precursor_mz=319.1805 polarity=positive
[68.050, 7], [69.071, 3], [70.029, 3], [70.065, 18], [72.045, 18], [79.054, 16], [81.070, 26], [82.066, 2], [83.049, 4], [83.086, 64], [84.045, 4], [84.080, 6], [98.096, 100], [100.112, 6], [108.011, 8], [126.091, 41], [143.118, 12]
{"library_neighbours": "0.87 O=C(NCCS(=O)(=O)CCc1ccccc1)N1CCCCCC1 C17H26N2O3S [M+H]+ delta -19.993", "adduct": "[M+H]+", "formula": "C13H26N4O3S", "smiles": "CN(C)S(=O)(=O)N1CCN(C(=O)N2CCCCCC2)CC1", "instrument": "Bruker timsTOF Pro 2", "collision_energy": "60 eV", "ccs": "167.8"}
